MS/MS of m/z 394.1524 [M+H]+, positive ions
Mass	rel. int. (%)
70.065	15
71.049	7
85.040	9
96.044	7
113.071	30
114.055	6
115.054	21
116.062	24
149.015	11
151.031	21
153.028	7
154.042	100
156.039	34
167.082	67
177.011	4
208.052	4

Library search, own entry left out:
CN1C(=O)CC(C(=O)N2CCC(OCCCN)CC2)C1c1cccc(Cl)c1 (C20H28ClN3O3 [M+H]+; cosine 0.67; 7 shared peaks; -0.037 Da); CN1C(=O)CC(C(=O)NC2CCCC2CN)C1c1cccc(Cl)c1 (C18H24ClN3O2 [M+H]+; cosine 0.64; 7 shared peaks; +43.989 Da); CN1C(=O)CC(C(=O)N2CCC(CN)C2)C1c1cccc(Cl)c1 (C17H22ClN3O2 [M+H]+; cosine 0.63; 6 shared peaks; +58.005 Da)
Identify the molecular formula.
C19H24ClN3O4
Which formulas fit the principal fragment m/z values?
167.082 C8H11N2O2+, 154.042 C8H9ClN+, 113.071 C5H9N2O+
Do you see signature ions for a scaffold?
70.065 = pyrrolinium (proline/pyrrolidine immonium)
Assigned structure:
O(CC)C(=O)N1CCC(NC(=O)C2CC(=O)N(C)C2c2cccc(Cl)c2)C1
Instrument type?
Bruker timsTOF Pro 2
Energy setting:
60 eV
Collision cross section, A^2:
190.2
